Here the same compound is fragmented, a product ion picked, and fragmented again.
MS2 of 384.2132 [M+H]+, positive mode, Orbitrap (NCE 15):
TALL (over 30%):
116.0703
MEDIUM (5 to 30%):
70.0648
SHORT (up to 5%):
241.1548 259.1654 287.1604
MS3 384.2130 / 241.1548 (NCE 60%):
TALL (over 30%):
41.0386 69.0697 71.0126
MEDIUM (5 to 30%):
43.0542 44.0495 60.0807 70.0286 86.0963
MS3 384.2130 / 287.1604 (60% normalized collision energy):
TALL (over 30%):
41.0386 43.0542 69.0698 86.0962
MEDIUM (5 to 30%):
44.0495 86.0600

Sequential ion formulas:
C18H30N3O6+, minus C6H9NO3 gives C12H21N2O3+
C18H30N3O6+, minus C5H7NO gives C13H23N2O5+
What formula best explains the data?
C18H29N3O6
Suggested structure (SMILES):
CCCNC(=O)C1OC1C(=O)NC(C(=O)N1CCCC1C(=O)O)C(C)CC
